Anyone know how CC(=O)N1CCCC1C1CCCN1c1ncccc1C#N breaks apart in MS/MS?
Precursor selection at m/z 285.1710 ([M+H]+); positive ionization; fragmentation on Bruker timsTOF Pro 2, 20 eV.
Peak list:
Abundant (above 30% of base peak): 154.124 [C9H16NO+] / 285.172 [C16H21N4O+]. Less abundant (5-30%): 95.086 [C7H11+] / 107.086 [C8H11+] / 112.077 [C6H10NO+] / 124.113 [C8H14N+] / 132.057 [C7H6N3+] / 166.123 [C10H16NO+] / 226.134 [C14H16N3+] / 243.160 [C14H19N4+]. Low abundance (below 5%): 79.055 [C6H7+] / 112.113 [C7H14N+].
